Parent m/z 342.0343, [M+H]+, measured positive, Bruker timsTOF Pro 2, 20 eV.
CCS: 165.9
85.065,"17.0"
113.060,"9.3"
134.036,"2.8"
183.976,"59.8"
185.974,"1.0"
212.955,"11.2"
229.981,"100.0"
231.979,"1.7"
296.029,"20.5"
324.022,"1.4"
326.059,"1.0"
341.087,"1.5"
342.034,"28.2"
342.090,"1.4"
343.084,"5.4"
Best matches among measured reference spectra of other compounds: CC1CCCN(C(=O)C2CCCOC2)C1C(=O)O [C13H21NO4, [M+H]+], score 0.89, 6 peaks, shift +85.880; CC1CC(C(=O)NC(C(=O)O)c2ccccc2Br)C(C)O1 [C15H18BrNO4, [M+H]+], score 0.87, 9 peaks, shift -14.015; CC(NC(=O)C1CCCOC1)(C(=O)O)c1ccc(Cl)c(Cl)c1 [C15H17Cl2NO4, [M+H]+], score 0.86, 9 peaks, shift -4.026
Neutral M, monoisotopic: 341.0263
Which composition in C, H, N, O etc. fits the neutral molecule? C14H16BrNO4
For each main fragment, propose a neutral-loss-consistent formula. 296.029 C13H15BrNO2+; 229.981 C8H9BrNO2+; 212.955 C8H6BrO2+; 183.976 C7H7BrN+; 85.065 C5H9O+
Canonical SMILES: C1(C(=O)NC(C(=O)O)c2ccccc2Br)CCOCC1
Compound: 2-(2-bromophenyl)-2-[(oxan-4-yl)formamido]acetic acid
